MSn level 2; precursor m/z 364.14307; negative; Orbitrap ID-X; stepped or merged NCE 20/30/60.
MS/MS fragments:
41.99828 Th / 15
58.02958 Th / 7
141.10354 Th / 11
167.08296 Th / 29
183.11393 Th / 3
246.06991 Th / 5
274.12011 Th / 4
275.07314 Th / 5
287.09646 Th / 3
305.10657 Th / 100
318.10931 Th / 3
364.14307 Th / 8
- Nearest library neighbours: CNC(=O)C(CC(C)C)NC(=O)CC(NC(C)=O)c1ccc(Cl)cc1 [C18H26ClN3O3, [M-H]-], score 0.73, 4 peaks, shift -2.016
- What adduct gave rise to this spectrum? [M-H]-
- Provide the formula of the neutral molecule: C18H24ClN3O3
- Present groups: amide, benzene ring, aryl chloride
- Resolved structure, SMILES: CNC(=O)C1(NC(=O)CC(NC(C)=O)c2ccc(Cl)cc2)CCCC1
